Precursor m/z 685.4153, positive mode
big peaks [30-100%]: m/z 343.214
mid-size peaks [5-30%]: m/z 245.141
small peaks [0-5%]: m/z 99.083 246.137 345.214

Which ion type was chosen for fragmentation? [2M+H]+. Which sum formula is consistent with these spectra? C19H26N4O2. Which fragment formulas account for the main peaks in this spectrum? 343.214 C19H27N4O2+, 245.141 C13H17N4O+. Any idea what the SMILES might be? CC1(Cn2c(-c3ccccc3)nnc2N2CCCOCC2)CCCO1. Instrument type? Bruker timsTOF Pro 2. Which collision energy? 40 eV.
